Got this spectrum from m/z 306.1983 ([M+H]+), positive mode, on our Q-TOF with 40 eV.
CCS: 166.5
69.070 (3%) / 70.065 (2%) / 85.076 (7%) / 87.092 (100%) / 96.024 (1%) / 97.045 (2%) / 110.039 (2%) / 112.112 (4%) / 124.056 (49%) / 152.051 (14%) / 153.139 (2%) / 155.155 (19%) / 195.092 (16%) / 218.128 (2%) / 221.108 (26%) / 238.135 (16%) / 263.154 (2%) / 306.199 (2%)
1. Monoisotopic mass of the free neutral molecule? 305.1903
2. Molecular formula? C17H24FN3O
3. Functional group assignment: amide, tertiary amine, pyridine, piperazine, aryl fluoride
4. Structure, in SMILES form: O=C(CCc1cncc(F)c1)N1CCN(C2CCCC2)CC1
